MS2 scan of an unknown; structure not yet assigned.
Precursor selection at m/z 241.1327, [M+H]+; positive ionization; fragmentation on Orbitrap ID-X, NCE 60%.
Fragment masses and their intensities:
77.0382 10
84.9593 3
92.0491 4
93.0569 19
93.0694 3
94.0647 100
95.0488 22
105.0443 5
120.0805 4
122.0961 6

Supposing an [M+H]+ ion, M works out to 241.1327 - 1.0073 = 240.1254 Da.
Of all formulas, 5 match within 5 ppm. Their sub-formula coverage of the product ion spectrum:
C8H13FN8 +2.9 ppm, 86%
C15H16N2O -3.5 ppm, 98%
C7H18ClFN6 -4.7 ppm, 17%
C15H16N2O is favoured by the fragmentation data (-3.5 ppm; RDBE 9).
Candidate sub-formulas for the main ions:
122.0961 C8H12N+, loss of C7H5NO
105.0443 C6H5N2+, loss of C9H12O
94.0647 C6H8N+, loss of C9H9NO
93.0569 C6H7N+, loss of C9H10NO
77.0382 C6H5+, loss of C9H12N2O; phenyl
Substructure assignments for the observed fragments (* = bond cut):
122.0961 *Nc1ccc(CC)cc1
94.0647 *Nc1ccccc1
93.0569 *Nc1ccccc1
77.0382 *c1ccccc1
Class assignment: Benzenoids > Benzene and substituted derivatives > N-phenylureas
Pretty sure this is INH14, C15H16N2O, SMILES CCc1ccc(NC(=O)Nc2ccccc2)cc1.
Remember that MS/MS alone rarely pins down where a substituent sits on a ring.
